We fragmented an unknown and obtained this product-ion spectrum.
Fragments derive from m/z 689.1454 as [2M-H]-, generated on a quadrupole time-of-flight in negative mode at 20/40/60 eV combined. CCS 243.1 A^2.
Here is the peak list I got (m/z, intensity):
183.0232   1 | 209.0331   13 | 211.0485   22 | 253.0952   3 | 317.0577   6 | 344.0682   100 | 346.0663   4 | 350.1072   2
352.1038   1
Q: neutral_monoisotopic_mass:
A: 345.0759
Q: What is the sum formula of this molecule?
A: C14H14F3N3O2S
Q: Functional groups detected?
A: sulfonamide; benzene ring; pyrazole; trifluoromethyl
Q: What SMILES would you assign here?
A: CC1(NS(=O)(=O)c2cnn(-c3cccc(C(F)(F)F)c3)c2)CC1
